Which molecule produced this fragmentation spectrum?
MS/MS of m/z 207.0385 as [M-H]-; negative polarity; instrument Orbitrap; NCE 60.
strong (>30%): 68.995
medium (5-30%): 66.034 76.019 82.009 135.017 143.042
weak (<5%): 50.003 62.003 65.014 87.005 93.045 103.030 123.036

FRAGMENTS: 143.042 C6H5F2N2-, 76.019 C5H2N-, 68.995 CF3-
FORMULA: C7H7F3N2O2
RDBE: 4
GROUPS: carboxylic acid; pyrazole; trifluoromethyl
SMILES: FC(F)(F)c1ccn(C(C)C(=O)O)n1
